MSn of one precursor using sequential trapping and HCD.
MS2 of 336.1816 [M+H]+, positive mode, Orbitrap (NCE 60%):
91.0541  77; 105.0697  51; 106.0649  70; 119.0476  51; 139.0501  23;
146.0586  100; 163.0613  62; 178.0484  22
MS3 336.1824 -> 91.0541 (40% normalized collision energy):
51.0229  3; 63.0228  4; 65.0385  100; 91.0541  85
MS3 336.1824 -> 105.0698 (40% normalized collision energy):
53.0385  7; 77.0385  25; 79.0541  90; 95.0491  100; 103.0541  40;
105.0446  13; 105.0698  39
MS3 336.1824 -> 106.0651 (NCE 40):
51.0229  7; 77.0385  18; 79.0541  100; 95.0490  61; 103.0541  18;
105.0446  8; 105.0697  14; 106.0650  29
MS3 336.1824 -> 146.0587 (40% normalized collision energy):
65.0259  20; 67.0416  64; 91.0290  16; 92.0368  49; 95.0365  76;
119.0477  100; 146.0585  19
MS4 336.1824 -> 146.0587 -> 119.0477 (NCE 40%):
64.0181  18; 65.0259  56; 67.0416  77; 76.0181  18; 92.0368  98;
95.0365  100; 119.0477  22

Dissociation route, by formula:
C19H22N5O+ -(C12H15N5O)-> C7H7+
C19H22N5O+ -(C12H14N4O)-> C7H8N+
C19H22N5O+ -(C12H16NO)-> C7H6N4+ -(CHN)-> C6H5N3+
1. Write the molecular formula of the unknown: C19H21N5O
2. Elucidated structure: CC(C)(C)C(NC(=O)c1ccnc(-n2cncn2)c1)c1ccccc1
